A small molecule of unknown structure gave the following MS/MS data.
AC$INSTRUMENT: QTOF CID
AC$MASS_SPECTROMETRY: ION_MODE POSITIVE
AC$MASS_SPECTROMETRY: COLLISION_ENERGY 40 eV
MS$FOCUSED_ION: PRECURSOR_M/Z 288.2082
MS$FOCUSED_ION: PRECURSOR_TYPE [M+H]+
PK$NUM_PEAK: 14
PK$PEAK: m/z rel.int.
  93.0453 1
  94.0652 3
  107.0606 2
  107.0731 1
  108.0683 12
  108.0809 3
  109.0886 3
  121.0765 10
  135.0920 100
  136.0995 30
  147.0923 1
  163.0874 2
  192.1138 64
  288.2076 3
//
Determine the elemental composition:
C17H25N3O
Resolved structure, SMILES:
c1c2c(nn1C)CCCC2C(=O)N1CC(C)(C)C1C1CC1
